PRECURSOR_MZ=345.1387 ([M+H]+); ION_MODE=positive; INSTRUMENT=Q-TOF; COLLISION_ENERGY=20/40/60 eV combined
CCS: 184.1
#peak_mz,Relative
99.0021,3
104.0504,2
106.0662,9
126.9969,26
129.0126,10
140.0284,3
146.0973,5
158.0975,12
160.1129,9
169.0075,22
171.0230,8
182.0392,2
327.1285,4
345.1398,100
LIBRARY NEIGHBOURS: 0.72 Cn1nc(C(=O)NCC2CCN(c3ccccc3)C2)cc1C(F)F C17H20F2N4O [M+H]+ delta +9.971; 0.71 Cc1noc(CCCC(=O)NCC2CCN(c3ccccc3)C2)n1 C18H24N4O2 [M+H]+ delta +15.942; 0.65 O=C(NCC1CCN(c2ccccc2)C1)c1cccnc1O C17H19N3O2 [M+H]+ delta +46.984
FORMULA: C17H20N4O2S
SMILES: CC(=O)Nc1nc(C(=O)NCC2CCN(c3ccccc3)C2)cs1
